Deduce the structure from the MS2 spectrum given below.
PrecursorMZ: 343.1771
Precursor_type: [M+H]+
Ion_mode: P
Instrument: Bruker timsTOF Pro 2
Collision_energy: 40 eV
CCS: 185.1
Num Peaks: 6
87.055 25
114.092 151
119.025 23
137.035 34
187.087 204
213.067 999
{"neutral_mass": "342.1692", "formula": "C18H22N4O3", "groups": "amide, urea, benzene ring, pyridine", "smiles": "CC(C)C(=O)NCCNC(=O)Nc1ccnc(Oc2ccccc2)c1", "name": "2-methyl-N-(2-{[(2-phenoxypyridin-4-yl)carbamoyl]amino}ethyl)propanamide"}
